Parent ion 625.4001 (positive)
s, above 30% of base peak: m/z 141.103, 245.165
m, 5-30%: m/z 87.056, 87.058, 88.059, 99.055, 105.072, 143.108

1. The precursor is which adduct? [2M+H]+
2. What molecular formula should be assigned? C18H24N4O
3. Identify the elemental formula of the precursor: C36H49N8O2+
4. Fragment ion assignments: 245.165 C15H21N2O+, 141.103 C7H13N2O+, 105.072 C8H9+
5. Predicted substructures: urea, benzene ring, imidazole
6. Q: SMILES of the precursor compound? CC(c1ccccc1)N(CC1CC1)C(=O)NCCn1ccnc1
7. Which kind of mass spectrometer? Bruker timsTOF Pro 2
8. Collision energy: 60 eV
